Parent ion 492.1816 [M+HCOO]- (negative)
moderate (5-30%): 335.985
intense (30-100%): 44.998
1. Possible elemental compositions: C22H27ClFN5O2 (-0.7 ppm), C18H25F4N7S (+1.3 ppm), C22H29N3O5S (+1.4 ppm), C17H27ClF5N5O (+2.2 ppm), C12H27F2N9O5S (+2.2 ppm); 83 CHNOPSFCl formulas within 5 ppm
2. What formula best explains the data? C22H29N3O5S
3. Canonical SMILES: CC(=O)N1CCc2cc(S(=O)(=O)N3C4CCC3CC3(C4)CN(C)C(=O)C(C)O3)ccc21
4. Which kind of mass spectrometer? Orbitrap ID-X
5. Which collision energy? stepped or merged NCE 15/20/60
